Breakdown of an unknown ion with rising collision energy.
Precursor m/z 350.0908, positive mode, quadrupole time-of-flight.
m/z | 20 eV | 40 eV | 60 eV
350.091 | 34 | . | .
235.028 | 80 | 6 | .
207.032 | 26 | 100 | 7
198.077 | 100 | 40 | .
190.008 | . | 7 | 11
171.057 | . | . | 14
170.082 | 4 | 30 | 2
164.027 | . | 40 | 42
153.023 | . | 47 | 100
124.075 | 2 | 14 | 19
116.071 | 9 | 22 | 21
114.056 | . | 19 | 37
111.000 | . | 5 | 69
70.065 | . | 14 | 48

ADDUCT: [M+H]+
FRAGMENTS: 235.028 C11H8ClN2O2+, 207.032 C10H8ClN2O+, 190.008 C10H5ClNO+, 170.082 C8H12NO3+, 153.023 C7H6ClN2+, 124.075 C7H10NO+, 116.071 C5H10NO2+, 114.056 C5H8NO2+
FORMULA: C16H16ClN3O4
SMILES: C(=O)(O)C1CCCN1C(=O)CCc1nc(-c2ccc(Cl)cc2)no1
